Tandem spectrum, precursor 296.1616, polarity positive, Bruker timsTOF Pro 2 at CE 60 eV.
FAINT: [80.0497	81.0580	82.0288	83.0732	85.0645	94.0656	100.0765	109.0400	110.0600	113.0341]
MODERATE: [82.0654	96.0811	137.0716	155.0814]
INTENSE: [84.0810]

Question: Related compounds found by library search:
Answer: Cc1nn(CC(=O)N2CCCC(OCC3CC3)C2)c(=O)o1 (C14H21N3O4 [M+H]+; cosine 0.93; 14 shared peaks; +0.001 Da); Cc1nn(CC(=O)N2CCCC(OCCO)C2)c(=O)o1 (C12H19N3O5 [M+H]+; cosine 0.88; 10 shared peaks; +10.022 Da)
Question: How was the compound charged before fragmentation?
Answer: [M+H]+
Question: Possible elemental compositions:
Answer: C13H26ClNO4 (-2.4 ppm), C14H21N3O4 (+3.8 ppm), C12H23F2N3OS (+4.5 ppm), C9H22ClN7O2 (+6.7 ppm), C19H21NO2 (-9.8 ppm); 20 CHNOPSFCl formulas within 10 ppm
Question: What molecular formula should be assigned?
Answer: C14H21N3O4
Question: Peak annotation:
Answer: 96.0811 C6H10N+, 94.0656 C6H8N+, 84.0810 C5H10N+, 82.0654 C5H8N+, 81.0580 C5H7N+
Question: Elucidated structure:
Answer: Cc1nn(CC(=O)N2CCCC(OC3CCC3)C2)c(=O)o1
